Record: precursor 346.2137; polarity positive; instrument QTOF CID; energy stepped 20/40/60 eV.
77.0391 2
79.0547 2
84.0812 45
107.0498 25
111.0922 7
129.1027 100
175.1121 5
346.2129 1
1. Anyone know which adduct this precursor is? [M+H]+
2. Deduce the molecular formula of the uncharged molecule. C19H27N3O3
3. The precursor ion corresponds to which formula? C19H28N3O3+
4. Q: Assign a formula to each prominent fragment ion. 175.1121 C12H15O+; 129.1027 C6H13N2O+; 111.0922 C6H11N2+; 107.0498 C7H7O+; 84.0812 C5H10N+
5. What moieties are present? lactam; urea; benzene ring
6. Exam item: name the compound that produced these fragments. 1-{[2-(cyclopentyloxy)phenyl]methyl}-3-(4-methyl-2-oxopiperidin-3-yl)urea
7. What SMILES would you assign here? c1(OC2CCCC2)ccccc1CNC(=O)NC1C(=O)NCCC1C
